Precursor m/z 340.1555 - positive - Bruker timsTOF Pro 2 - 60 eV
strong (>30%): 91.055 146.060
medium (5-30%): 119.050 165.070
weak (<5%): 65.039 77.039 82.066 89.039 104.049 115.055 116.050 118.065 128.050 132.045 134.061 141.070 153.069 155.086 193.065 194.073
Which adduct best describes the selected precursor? [M+H]+
Which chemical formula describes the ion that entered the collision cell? C20H22NO4+
Peak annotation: 165.070 C13H9+; 146.060 C9H8NO+; 119.050 C8H7O+; 116.050 C8H6N+; 91.055 C7H7+
Which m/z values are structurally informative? 91.055 = benzyl/tropylium
State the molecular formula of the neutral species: C20H21NO4
Annotated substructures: carboxylic acid; amide; benzene ring; piperidine
Name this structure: 1-[2-(phenoxymethyl)benzoyl]piperidine-4-carboxylic acid
Structure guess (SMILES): O=C(O)C1CCN(C(=O)c2ccccc2COc2ccccc2)CC1
